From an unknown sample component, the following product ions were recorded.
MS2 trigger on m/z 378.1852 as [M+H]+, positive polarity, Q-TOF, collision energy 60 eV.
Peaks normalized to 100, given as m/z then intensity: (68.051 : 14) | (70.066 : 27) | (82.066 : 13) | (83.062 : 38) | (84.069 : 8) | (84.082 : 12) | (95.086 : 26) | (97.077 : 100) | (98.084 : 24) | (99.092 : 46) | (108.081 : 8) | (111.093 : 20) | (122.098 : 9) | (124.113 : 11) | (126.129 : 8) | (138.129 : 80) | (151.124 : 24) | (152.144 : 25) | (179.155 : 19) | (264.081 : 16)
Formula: C19H27N3O3S
Groups: methoxy; tertiary amine; nitrile; sulfonamide; benzene ring; piperazine
Name: 2-{[4-(2-cyclopentyl-2-methoxyethyl)piperazin-1-yl]sulfonyl}benzonitrile
Smiles: COC(CN1CCN(S(=O)(=O)c2ccccc2C#N)CC1)C1CCCC1
